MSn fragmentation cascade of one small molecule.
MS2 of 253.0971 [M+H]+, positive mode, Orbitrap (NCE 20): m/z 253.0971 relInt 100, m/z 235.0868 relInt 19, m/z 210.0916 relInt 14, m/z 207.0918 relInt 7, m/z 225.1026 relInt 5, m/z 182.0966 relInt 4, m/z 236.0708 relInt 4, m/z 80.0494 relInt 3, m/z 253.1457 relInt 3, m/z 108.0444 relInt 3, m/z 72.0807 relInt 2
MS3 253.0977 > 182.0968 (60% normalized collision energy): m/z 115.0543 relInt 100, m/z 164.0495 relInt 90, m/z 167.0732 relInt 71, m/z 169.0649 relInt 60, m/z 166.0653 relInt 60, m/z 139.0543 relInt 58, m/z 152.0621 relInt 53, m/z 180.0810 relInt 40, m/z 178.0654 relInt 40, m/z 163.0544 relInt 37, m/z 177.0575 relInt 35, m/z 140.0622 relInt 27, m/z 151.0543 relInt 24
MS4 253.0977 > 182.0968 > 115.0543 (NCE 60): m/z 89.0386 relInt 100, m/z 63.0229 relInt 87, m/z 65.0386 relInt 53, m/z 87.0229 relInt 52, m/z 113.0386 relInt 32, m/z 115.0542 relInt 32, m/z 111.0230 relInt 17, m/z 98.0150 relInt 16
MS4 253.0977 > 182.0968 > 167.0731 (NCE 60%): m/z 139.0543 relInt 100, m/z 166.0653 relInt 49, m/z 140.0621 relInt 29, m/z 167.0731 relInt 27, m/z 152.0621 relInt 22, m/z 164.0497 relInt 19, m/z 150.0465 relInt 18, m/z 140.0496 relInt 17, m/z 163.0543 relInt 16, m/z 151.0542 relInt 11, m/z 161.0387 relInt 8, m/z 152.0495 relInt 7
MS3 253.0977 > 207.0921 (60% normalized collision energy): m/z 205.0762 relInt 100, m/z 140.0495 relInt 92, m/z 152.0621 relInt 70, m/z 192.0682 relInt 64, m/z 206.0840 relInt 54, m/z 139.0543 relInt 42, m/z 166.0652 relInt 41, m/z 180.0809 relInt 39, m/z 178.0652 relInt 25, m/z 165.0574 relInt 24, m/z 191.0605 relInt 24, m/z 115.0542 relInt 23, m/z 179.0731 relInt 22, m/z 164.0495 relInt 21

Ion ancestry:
C15H13N2O2+ -(C2HNO2)-> C13H12N+ -(C4H5N)-> C9H7+
C15H13N2O2+ -(C2HNO2)-> C13H12N+ -(CH3)-> C12H9N+
C15H13N2O2+ -(CH2O2)-> C14H11N2+
{"formula": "C15H12N2O2", "smiles": "c12ccccc1C(=Cc1cccn1C)C(=O)NC2=O"}
